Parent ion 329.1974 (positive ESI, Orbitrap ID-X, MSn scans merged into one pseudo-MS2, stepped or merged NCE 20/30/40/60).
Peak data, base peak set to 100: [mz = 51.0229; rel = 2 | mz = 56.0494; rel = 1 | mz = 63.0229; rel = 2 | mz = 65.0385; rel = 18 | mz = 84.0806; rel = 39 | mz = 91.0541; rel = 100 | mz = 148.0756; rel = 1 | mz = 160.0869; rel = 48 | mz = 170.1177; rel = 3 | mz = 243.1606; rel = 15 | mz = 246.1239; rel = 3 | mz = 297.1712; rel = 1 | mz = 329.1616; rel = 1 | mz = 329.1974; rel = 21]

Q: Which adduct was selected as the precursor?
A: [M+H]+
Q: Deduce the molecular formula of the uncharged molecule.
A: C18H24N4O2
Q: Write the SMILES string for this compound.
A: COCCC(=O)N1CCCCC1c1nncn1Cc1ccccc1
Q: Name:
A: 1-[2-(4-BENZYL-4H-1,2,4-TRIAZOL-3-YL)PIPERIDIN-1-YL]-3-METHOXYPROPAN-1-ONE
